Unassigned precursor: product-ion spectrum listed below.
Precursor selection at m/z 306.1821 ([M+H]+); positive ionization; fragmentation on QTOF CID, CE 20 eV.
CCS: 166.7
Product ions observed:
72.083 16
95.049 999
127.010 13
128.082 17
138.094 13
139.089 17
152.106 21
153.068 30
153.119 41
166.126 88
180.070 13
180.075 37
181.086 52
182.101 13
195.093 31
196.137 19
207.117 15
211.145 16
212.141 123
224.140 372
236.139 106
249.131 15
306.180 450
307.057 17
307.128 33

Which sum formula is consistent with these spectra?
C16H23N3O3
Q: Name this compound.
1,3-dimethyl-6-({[(5-methylfuran-2-yl)methyl](propan-2-yl)amino}methyl)-1,2,3,4-tetrahydropyrimidine-2,4-dione
Propose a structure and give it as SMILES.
Cc1ccc(CN(Cc2cc(=O)n(C)c(=O)n2C)C(C)C)o1
